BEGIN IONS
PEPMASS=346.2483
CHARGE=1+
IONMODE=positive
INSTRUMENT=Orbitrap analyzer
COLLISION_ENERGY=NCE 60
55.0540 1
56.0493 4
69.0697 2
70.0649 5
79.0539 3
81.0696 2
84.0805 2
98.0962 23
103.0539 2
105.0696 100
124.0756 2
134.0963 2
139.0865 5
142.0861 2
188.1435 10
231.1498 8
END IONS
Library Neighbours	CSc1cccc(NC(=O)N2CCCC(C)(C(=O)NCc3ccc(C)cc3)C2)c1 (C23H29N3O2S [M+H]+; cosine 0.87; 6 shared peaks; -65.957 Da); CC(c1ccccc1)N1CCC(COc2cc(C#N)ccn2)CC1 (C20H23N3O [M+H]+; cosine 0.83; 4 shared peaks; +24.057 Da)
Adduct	[M+H]+
Neutral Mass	345.2416
Formula	C20H31N3O2
Precursor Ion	C20H32N3O2+
Fragments	231.1498 C14H19N2O+, 188.1435 C13H18N+, 139.0865 C7H11N2O+, 105.0696 C8H9+, 98.0962 C6H12N+, 79.0539 C6H7+, 70.0649 C4H8N+, 56.0493 C3H6N+
Smiles	C1CCN(C(=O)NC2CCN(CCc3ccccc3)CC2)CC1(C)O
